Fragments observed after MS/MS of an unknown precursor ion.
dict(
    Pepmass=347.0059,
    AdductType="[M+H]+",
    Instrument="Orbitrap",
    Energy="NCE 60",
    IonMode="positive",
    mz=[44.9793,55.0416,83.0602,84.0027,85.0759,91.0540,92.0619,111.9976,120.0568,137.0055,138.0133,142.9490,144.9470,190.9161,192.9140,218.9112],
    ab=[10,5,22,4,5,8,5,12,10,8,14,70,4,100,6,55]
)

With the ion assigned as [M+H]+, the free molecule has mass 347.0059 - 1.0073 = 345.9986.
The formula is C12H15BrN2O3S (-0.2 ppm, RDBE 6).
Consistent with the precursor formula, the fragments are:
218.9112 C6H4BrO2S+, loss of C6H12N2O
190.9161 C5H4BrOS+, loss of C7H12N2O2
142.9490 C5H4Br+, loss of C7H12N2O3S
138.0133 C7H6OS+, loss of C5H10BrN2O2
137.0055 C7H5OS+, loss of C5H11BrN2O2
120.0568 C8H8O+, loss of C4H8BrN2O2S
91.0540 C7H7+, loss of C5H9BrN2O3S
85.0759 C4H9N2+, loss of C8H7BrO3S
83.0602 C4H7N2+, loss of C8H9BrO3S
Correct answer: CCOc1ccc(Br)cc1S(=O)(=O)N1CCN=C1C with formula C12H15BrN2O3S
